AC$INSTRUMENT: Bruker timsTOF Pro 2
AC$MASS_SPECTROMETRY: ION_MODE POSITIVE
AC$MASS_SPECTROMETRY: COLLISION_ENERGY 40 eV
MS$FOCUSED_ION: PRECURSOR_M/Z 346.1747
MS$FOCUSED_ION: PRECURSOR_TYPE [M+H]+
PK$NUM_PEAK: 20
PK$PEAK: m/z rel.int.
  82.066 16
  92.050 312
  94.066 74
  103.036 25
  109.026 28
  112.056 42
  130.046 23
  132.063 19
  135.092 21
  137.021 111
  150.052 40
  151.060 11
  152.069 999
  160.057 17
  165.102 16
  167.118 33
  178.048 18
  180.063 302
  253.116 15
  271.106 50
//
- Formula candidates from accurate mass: C13H23F4N3O3 (-0.4 ppm), C12H28ClN3O6 (+2.2 ppm), C16H22F3N3O2 (+2.9 ppm); 47 CHNOPSFCl formulas within 10 ppm
- what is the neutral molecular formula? C16H22F3N3O2
- Annotate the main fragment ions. 271.106 C13H14F3N2O+; 180.063 C7H9F3NO+; 167.118 C9H15N2O+; 152.069 C6H9F3N+; 150.052 C6H7F3N+; 137.021 C5H4F3O+
- Double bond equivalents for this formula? 6
- Resolved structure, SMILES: COCCN(Cc1cccnc1)C(=O)C1CN(C)CC1C(F)(F)F
